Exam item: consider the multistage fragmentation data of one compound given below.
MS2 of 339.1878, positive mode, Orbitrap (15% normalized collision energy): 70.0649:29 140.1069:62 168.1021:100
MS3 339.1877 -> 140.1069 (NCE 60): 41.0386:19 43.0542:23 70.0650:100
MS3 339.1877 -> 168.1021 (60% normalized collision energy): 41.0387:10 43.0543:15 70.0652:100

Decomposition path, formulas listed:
C18H25F2N2O2+ -(C10H11F2NO)-> C8H14NO+
C18H25F2N2O2+ -(C9H11F2N)-> C9H14NO2+
Ion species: [M+H]+. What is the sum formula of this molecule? C18H24F2N2O2. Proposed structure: CCN(Cc1c(F)cccc1F)C(=O)C1CCCN1C(=O)C(C)C.
